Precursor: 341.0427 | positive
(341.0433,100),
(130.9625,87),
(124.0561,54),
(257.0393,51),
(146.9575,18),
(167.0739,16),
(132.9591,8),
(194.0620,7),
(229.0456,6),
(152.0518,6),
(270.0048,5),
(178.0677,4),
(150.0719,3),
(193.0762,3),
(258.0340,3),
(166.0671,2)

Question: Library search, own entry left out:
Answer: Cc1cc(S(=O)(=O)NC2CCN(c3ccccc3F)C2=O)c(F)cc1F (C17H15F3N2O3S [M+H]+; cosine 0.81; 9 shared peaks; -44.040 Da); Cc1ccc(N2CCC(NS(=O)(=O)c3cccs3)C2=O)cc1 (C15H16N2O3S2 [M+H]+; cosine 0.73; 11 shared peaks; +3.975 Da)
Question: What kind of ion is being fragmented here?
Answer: [M+H]+
Question: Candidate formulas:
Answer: C14H13FN2O3S2 (+0.8 ppm), C15H9N4O4P (-2.1 ppm), C9H14ClN4O6P (+4.3 ppm); 136 CHNOPSFCl formulas within 10 ppm
Question: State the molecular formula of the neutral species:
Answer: C14H13FN2O3S2
Question: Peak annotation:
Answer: 257.0393 C10H10FN2O3S+, 130.9625 C4H3OS2+, 124.0561 C7H7FN+
Question: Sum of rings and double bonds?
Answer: 9
Question: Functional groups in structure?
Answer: lactam; sulfonamide; benzene ring; thiophene; aryl fluoride
Question: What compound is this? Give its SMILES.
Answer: c1ccc(F)c(N2CCC(NS(=O)(=O)c3cccs3)C2=O)c1
Question: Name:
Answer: N-[1-(2-fluorophenyl)-2-oxopyrrolidin-3-yl]thiophene-2-sulfonamide
Question: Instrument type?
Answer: Bruker timsTOF Pro 2
Question: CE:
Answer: 20 eV
Question: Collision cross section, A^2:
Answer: 171.1
